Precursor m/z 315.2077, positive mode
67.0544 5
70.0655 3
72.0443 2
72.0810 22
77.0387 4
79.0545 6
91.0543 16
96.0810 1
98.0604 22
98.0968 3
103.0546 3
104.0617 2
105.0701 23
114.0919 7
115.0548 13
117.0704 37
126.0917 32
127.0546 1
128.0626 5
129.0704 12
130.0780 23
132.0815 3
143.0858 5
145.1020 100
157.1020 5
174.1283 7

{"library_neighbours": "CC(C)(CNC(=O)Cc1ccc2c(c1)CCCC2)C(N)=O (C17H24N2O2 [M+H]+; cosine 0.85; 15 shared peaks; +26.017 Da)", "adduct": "[M+H]+", "candidate_formulas": "C18H31ClO2 (-2.7 ppm), C19H26N2O2 (+3.2 ppm), C9H24F2N8O2 (+4.4 ppm); 19 CHNOPSFCl formulas within 10 ppm", "formula": "C19H26N2O2", "diagnostic_ions": "91.0543 = benzyl/tropylium", "groups": "amide; benzene ring; pyrrolidine", "smiles": "O=C(Cc1ccc2c(c1)CCCC2)NCCC(=O)N1CCCC1", "instrument": "Bruker timsTOF Pro 2", "collision_energy": "60 eV", "ccs": "186.4"}
